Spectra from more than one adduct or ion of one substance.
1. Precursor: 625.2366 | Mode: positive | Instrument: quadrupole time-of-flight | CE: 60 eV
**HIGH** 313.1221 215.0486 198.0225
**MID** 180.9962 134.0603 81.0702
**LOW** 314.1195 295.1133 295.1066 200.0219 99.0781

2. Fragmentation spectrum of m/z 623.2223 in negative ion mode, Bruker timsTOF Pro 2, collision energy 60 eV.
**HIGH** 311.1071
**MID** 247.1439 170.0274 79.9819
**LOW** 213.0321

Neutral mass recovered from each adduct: 312.1147 from 625.2366 as [2M+H]+; 312.1148 from 623.2223 as [2M-H]-.
{"formula": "C14H20N2O4S", "fragments": "from the [2M-H]- precursor, 311.1071 C14H19N2O4S-; 170.0274 C7H8NO2S-; 79.9819 H2NO2S-", "smiles": "Cc1ccc(S(N)(=O)=O)c(C(=O)NC2CCCOCC2)c1", "name": "5-methyl-N-(oxepan-4-yl)-2-sulfamoylbenzamide"}
